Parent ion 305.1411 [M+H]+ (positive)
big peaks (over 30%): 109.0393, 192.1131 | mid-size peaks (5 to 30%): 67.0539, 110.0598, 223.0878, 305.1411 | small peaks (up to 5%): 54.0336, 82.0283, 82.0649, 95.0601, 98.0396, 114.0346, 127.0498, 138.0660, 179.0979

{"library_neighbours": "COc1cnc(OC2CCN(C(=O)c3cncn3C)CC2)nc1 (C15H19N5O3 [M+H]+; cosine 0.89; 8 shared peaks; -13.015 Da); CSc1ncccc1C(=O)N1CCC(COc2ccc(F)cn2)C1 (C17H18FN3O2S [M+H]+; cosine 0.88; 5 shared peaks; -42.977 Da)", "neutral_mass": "304.1336", "formula": "C15H17FN4O2", "fragments": "223.0878 C11H12FN2O2+, 192.1131 C10H14N3O+, 110.0598 C6H8NO+, 109.0393 C5H5N2O+, 67.0539 C5H7+", "smiles": "Cn1nccc1C(=O)N1CCC(COc2ccc(F)cn2)C1", "name": "5-fluoro-2-{[1-(1-methyl-1H-pyrazole-5-carbonyl)pyrrolidin-3-yl]methoxy}pyridine", "instrument": "Orbitrap ID-X", "collision_energy": "merged NCE 20/30/60"}
